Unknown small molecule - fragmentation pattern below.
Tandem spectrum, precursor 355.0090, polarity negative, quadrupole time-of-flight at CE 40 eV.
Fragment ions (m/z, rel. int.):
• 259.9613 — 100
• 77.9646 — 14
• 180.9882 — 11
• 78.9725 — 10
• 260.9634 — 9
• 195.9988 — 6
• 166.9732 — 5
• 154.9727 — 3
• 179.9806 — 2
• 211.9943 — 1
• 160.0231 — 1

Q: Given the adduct [M-H]-, what is the neutral mass? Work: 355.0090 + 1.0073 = 356.0163 Da.
Against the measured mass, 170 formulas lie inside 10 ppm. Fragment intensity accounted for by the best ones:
C11H9FN6O3S2 +0.3 ppm, 100%
C12H15Cl2FN2O3S -0.5 ppm, 100%
C12H13N4O3PS2 -1.1 ppm, 100%
C13H13ClN4O2S2 -1.6 ppm, 100%
Product-ion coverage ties C13H13ClN4O2S2 with C11H9FN6O3S2; formula assigned as C13H13ClN4O2S2 (-1.6 ppm, RDBE 9).
Key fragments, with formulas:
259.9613 C9H7ClNO2S2-, loss of C4H5N3
180.9882 C9H6ClS-, loss of C4H6N4O2S
166.9732 C8H4ClS-, loss of C5H8N4O2S
77.9646 NO2S-, loss of C13H12ClN3S
The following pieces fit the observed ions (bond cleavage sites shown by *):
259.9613 *NS(=O)(=O)c1c(C)sc2ccc(Cl)cc12
180.9882 *c1c(C)sc2ccc(Cl)cc12
166.9732 *c1sc2ccc(Cl)cc2c1*
77.9646 *NS(*)(=O)=O
Note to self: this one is Cc1sc2ccc(Cl)cc2c1S(=O)(=O)NC(C)c1nc[nH]n1, C13H13ClN4O2S2.
